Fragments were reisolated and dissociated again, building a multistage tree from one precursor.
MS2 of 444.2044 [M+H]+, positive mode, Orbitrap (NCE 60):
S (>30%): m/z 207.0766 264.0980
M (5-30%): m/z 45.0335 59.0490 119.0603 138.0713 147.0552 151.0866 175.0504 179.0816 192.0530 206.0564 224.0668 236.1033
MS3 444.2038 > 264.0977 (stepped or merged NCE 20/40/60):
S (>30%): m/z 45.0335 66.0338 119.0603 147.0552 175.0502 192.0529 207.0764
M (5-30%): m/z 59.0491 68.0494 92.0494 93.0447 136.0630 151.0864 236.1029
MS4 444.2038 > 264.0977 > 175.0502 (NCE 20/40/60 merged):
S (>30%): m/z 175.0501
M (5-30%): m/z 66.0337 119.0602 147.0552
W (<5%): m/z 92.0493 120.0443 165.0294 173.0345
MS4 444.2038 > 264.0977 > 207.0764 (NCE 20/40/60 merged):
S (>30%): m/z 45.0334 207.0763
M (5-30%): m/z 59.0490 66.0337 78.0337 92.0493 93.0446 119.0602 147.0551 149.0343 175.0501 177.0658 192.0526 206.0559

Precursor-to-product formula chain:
C22H27FN5O4+ -(C10H13FN2)-> C12H14N3O4+ -(C3H7NO2)-> C9H7N2O2+
C22H27FN5O4+ -(C10H13FN2)-> C12H14N3O4+ -(C2H3NO)-> C10H11N2O3+
State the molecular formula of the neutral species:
C22H26FN5O4
Report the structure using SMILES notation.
COCCn1c(C(=O)N2CCN(c3ccccc3F)CC2)cc2c(=O)n(C)c(=O)n(C)c21
